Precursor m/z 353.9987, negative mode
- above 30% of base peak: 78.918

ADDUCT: [M-H]-
FORMULA: C14H14BrNO5
SMILES: c12cc(Br)c(C(=O)N3CCCC(C(=O)O)C3)cc1OCO2
INSTRUMENT: Bruker timsTOF Pro 2
COLLISION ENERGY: 60 eV
CCS: 176.8
